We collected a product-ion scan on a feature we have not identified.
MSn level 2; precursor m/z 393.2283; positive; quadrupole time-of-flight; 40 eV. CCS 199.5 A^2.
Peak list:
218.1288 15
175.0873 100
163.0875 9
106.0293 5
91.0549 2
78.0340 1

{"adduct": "[M+H]+", "neutral_mass": "392.2212", "precursor_ion": "C23H29N4O2+", "fragments": "218.1288 C12H16N3O+, 175.0873 C10H11N2O+, 163.0875 C9H11N2O+, 106.0293 C6H4NO+", "diagnostic_ions": "91.0549 = benzyl/tropylium", "formula": "C23H28N4O2", "rdbe": "12", "smiles": "C(c1ccccc1)N(C(=O)CN1CCCN(C(=O)c2ccncc2)CC1)C1CC1"}
